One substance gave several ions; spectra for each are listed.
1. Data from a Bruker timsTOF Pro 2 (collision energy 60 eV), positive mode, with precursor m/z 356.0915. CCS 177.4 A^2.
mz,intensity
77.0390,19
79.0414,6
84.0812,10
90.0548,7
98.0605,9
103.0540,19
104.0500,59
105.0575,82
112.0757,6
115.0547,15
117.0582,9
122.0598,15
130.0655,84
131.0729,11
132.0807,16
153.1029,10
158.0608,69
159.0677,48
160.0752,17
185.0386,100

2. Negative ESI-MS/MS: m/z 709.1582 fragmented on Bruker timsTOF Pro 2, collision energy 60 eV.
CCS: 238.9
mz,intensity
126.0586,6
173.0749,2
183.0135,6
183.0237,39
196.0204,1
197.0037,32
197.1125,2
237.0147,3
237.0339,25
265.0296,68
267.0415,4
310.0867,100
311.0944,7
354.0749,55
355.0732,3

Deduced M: 355.0842 from 356.0915 as [M+H]+, 355.0827 from 709.1582 as [2M-H]-.
1. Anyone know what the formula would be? C14H17N3O6S
2. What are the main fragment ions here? from the [M+H]+ precursor, 185.0386 C7H9N2O2S+; 158.0608 C10H8NO+; 130.0655 C9H8N+; 105.0575 C7H7N+; 104.0500 C7H6N+
3. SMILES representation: CN(CC(=O)O)C(=O)C1CC(=O)N(c2cccc(S(N)(=O)=O)c2)C1
